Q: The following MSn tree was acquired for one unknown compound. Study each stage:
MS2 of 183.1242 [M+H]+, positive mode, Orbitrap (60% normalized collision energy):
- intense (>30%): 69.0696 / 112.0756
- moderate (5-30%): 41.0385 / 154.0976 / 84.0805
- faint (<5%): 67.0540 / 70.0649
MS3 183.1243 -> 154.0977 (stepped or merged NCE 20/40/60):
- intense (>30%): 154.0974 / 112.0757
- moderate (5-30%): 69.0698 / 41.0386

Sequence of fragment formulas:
C8H15N4O+ -(CH3N)-> C7H12N3O+
- Molecular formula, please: C8H14N4O
- Can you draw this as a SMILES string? NCc1nnc(N2CCCCC2)o1
